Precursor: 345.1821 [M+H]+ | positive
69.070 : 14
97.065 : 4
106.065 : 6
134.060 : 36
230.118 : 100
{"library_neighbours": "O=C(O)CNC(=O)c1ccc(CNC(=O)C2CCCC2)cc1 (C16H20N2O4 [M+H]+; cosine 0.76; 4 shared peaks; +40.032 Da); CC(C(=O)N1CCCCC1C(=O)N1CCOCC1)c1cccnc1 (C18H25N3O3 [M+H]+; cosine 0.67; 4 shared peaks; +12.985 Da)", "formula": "C19H24N2O4", "smiles": "O=C(NC1(C(=O)O)CCC1)c1ccc(CNC(=O)C2CCCC2)cc1", "instrument": "Bruker timsTOF Pro 2", "collision_energy": "40 eV", "ccs": "194.6"}
